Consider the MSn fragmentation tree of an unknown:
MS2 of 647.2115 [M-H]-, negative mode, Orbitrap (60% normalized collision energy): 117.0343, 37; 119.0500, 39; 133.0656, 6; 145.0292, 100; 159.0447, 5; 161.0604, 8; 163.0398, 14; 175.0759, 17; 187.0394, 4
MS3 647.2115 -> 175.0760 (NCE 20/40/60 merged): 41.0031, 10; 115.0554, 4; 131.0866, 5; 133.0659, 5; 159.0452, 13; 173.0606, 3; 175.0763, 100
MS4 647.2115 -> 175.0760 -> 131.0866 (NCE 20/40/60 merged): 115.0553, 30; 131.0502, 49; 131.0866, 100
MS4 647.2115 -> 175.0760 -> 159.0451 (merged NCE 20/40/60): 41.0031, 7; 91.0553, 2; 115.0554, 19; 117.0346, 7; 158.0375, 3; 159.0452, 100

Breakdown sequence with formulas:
C35H35O12- -(C24H24O10)-> C11H11O2- -(CO2)-> C10H11-
C35H35O12- -(C24H24O10)-> C11H11O2- -(CH4)-> C10H7O2-
1. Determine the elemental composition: C35H36O12
2. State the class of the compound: Hydroxycinnamic acids and derivatives
3. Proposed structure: CC1CC(OC2OC(COC(=O)C=Cc3ccc(O)cc3)C(OC(=O)C=Cc3ccc(O)cc3)C(O)C2O)Cc2cc(O)cc(O)c21
4. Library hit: feroxin B
